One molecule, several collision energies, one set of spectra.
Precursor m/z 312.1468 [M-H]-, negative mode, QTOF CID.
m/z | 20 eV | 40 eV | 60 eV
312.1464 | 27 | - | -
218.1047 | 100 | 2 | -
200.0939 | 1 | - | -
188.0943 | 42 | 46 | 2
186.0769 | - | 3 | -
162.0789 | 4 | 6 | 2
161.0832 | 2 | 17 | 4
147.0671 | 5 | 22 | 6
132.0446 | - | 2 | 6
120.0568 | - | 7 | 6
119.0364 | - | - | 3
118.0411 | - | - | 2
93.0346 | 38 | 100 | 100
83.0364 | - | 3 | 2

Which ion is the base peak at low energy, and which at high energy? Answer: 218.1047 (C10H12N5O-) and 93.0346 (C6H5O-), respectively.
1. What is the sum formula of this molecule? C16H19N5O2
2. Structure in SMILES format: CCc1cc(NCC(O)COc2ccccc2)n2ncnc2n1
3. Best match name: 1-({5-ethyl-[1,2,4]triazolo[1,5-a]pyrimidin-7-yl}amino)-3-phenoxypropan-2-ol
